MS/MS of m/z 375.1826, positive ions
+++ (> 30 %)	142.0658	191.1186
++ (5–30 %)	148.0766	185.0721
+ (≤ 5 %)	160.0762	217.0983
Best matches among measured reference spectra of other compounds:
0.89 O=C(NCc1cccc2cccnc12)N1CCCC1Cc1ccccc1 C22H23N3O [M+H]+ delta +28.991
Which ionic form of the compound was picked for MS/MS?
[M+H]+
Identify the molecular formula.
C22H22N4O2
Assign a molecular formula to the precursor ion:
C22H23N4O2+
What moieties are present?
urea; benzene ring; pyridine; piperidine
What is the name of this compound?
(1R,9R)-6-oxo-N-[(quinolin-8-yl)methyl]-7,11-diazatricyclo[7.3.1.0,2,7]trideca-2,4-diene-11-carboxamide
Q: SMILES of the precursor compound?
O=C(NCc1cccc2cccnc12)N1CC2CC(C1)c1cccc(=O)n1C2
Instrument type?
Bruker timsTOF Pro 2
Energy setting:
40 eV
Collision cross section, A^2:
174.1
